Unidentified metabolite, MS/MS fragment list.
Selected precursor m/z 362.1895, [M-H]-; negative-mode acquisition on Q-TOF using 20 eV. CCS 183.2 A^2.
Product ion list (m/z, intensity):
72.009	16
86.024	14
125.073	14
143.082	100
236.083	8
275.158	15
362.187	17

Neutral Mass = 363.1970
Precursor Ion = C16H26F2N3O4-
Fragments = 275.158 C13H21F2N2O2-, 143.082 C6H11N2O2-, 86.024 C3H4NO2-, 72.009 C2H2NO2-
Formula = C16H27F2N3O4
Rdbe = 4
Groups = amide, methoxy, urea, morpholine
Smiles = COC1(CNC(=O)N2CC(C)OC(C(N)=O)C2)CCC(C(F)F)CC1
